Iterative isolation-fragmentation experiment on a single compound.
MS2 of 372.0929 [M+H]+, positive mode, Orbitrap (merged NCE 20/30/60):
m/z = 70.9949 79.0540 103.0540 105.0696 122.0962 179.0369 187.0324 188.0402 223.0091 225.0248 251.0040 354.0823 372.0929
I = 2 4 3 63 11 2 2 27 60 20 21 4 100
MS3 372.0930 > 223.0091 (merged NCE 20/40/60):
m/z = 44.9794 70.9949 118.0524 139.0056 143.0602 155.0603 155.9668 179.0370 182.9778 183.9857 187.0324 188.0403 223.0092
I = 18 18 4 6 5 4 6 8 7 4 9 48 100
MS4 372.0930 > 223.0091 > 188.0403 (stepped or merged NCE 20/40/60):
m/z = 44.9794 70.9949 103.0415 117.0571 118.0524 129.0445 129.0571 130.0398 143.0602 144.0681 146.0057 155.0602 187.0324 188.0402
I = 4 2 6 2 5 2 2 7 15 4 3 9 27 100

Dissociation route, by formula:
C19H19ClN3OS+ -(C9H11NO)-> C10H8ClN2S+ -(Cl)-> C10H8N2S+
Formula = C19H18ClN3OS
Smiles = O=C(Cc1csc(Nc2cccc(Cl)c2)n1)NCCc1ccccc1
